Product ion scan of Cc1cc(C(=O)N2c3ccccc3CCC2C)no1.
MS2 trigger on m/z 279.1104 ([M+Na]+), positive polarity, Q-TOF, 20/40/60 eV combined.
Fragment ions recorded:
MZ <- c(77.038, 104.051, 124.087, 128.049, 132.045, 146.060, 146.097, 149.023, 174.092, 279.111)
i <- c(21, 42, 59, 35, 221, 65, 32, 73, 142, 1000)
Collision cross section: 242.2
